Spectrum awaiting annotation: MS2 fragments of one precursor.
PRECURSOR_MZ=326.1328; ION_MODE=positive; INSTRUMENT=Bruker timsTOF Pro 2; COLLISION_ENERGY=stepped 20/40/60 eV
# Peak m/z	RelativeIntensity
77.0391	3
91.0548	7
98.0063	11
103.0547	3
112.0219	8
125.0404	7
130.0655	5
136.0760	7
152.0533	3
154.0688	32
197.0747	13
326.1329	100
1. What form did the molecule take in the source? [M+H]+
2. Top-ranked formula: C18H19N3OS
3. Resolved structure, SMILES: c1cc(C#N)ccc1C(C)NC(=O)c1scnc1C1CCCC1
